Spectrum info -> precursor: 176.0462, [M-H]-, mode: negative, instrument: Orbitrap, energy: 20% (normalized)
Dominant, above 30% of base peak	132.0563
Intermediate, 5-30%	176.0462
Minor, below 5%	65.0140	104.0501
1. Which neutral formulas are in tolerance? C8H7N3O2 (-2.0 ppm)
2. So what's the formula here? C8H7N3O2
3. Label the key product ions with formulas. 132.0563 C7H6N3-
4. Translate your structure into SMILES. Cc1c(C(=O)O)cnc2ccnn12
